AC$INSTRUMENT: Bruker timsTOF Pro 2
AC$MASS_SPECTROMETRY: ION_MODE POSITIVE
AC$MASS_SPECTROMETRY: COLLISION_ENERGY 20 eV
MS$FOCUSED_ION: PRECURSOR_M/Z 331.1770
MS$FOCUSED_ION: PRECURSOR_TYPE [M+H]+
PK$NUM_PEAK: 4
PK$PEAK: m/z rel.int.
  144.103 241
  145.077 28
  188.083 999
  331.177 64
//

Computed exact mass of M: 330.1692. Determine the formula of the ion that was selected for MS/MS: C17H23N4O3+. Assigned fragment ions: 188.083 C10H10N3O+, 144.103 C7H14NO2+. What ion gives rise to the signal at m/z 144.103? C7H14NO2+. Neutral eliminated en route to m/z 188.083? C7H13NO2. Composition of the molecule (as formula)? C17H22N4O3. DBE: 9. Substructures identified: ester, methoxy, urea, benzene ring, piperidine, imidazole. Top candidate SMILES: COC(=O)C1CCCN(C(=O)NCc2nc3ccccc3n2C)C1.
